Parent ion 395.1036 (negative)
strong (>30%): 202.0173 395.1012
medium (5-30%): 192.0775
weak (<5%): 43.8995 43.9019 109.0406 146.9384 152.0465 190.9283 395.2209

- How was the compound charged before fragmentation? [M-H]-
- From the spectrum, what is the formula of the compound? C19H17ClN6O2
- What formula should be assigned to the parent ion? C19H16ClN6O2-
- Note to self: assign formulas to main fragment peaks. 202.0173 C10H5ClN3-; 192.0775 C9H10N3O2-
- Inferred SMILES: CC(Cn1ccc(-c2ccc(C#N)c(Cl)c2)n1)NC(=O)c1cc(C(C)=O)n[nH]1
- Instrument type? Orbitrap ID-X
- Collision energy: NCE 20
